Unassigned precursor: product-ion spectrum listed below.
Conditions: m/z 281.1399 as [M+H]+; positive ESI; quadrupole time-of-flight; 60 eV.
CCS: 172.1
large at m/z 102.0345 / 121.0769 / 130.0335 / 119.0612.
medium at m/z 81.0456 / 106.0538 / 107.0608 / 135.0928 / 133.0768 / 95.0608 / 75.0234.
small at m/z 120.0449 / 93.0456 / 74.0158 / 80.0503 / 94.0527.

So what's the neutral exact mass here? 280.1324. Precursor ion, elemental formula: C16H17N4O+. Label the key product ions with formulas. 121.0769 C7H9N2+; 119.0612 C7H7N2+; 102.0345 C7H4N+. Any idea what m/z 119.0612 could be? C7H7N2+. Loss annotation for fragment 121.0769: C9H8N2O. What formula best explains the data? C16H16N4O. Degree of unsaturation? 11. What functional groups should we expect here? amide, nitrile, benzene ring, imidazole. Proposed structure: N#Cc1cccc(C(=O)NCC2CCn3ccnc3C2)c1.
